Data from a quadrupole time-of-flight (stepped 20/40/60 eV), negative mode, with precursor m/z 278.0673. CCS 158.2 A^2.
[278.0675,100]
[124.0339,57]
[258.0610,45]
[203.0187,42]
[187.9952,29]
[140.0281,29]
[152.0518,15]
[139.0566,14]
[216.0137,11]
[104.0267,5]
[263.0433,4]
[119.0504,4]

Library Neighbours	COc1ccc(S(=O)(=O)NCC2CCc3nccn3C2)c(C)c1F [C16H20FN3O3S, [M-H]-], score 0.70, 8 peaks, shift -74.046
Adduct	[M-H]-
Formula	C11H15F2NO3S
Fragments	263.0433 C10H11F2NO3S-, 258.0610 C11H13FNO3S-, 216.0137 C8H7FNO3S-, 203.0187 C8H8FO3S-, 139.0566 C8H8FO-, 119.0504 C8H7O-, 104.0267 C7H4O-
Neutral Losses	CH3 (a methyl radical) to 263.0433, FH (hydrogen fluoride) to 258.0610
Smiles	C(CCF)NS(=O)(=O)c1ccc(OC)c(F)c1C
